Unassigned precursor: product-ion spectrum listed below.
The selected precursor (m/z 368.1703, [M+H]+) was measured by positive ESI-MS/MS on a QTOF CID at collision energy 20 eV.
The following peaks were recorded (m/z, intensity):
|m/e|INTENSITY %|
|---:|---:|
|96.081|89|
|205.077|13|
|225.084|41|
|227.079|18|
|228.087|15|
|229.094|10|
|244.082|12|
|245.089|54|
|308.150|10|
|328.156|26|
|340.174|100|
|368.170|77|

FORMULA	C17H20F3N5O
SMILES	CC(C)n1cc(CN2CCNC(=O)C2c2ccccc2C(F)(F)F)nn1
